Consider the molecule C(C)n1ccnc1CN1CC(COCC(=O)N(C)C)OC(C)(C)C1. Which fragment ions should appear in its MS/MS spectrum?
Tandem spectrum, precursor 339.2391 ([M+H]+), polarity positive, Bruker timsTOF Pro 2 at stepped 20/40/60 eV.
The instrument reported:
{"ions": [[81.0456, 0.13, "C4H5N2+"], [82.0660, 0.03, "C5H8N+"], [86.0609, 0.02, "C4H8NO+"], [98.0970, 0.07, "C6H12N+"], [109.0766, 0.60, "C6H9N2+"], [140.1077, 0.36, "C8H14NO+"], [243.1710, 0.19, "C12H23N2O3+"], [339.2400, 1.00, "C17H31N4O3+"]]}
